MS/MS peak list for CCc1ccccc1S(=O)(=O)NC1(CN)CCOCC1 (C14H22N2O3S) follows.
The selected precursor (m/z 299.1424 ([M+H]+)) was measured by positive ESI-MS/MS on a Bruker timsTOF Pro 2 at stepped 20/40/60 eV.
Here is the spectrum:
**Dominant** 97.0653 [C6H9O+]	114.0918 [C6H12NO+]
**Intermediate** 67.0552 [C5H7+]	77.0400 [C6H5+]	79.0551 [C6H7+]	80.0499 [C5H6N+]	96.0813 [C6H10N+]	299.1439 [C14H23N2O3S+]
**Minor** 81.0566 [C5H7N+]
Ion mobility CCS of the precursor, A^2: 170.5
